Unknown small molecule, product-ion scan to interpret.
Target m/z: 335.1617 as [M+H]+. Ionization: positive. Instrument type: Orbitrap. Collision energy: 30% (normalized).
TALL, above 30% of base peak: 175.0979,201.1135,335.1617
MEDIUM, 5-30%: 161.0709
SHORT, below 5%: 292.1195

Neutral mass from [M+H]+: 335.1617 - 1.0073 = 334.1544 Da.
The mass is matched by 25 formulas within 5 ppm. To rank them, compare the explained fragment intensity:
C18H18N6O +0.6 ppm, 100%
C15H19FN6O2 -2.8 ppm, 100%
C16H23N4O2P -4.3 ppm, 100%
C17H23ClN4O -4.8 ppm, 98%
Rather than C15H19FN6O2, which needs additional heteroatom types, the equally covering C18H18N6O is selected (+0.6 ppm, RDBE 13).
Interpreting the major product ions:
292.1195 C16H14N5O+, loss of C2H5N
201.1135 C11H13N4+, loss of C7H6N2O
175.0979 C9H11N4+, loss of C9H8N2O
161.0709 C9H9N2O+, loss of C9H10N4
Result: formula C18H18N6O, SMILES Cc1cc2c(N3CCN(c4nc5ccccc5o4)CC3)nccn2n1
